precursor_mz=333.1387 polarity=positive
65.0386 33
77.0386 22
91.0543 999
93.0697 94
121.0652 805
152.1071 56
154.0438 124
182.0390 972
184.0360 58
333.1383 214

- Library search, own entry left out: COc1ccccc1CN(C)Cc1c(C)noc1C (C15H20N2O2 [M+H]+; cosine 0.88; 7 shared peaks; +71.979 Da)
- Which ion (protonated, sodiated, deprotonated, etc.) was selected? [M+H]+
- Deduce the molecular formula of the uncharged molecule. C16H20N4O2S
- Precursor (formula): C16H21N4O2S+
- Which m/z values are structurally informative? 91.0543 = benzyl/tropylium, 77.0386 = phenyl
- RDBE: 9
- SMILES: COc1ccccc1CN(C)C(=O)CSc1nncn1C1CC1
- Identity: 2-[(4-cyclopropyl-4H-1,2,4-triazol-3-yl)sulfanyl]-N-[(2-methoxyphenyl)methyl]-N-methylacetamide
- MS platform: Bruker timsTOF Pro 2
- CE: stepped 20/40/60 eV
- Collision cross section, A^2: 176.6
